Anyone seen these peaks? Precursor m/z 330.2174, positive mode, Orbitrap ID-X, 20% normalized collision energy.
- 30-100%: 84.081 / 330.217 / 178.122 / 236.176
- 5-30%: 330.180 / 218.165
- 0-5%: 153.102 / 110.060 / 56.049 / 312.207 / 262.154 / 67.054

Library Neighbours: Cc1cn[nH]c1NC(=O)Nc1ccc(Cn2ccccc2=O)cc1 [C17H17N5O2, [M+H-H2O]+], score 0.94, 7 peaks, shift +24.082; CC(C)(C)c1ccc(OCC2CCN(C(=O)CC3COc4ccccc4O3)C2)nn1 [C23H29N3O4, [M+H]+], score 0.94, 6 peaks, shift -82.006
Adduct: [M+H]+
Neutral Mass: 329.2103
Formula: C19H27N3O2
Fragments: 236.176 C13H22N3O+; 178.122 C11H16NO+; 84.081 C5H10N+
Rdbe: 8
Smiles: CC(C)(C)c1ccc(OCC2CCN(C(=O)C3CC=CC3)C2)nn1
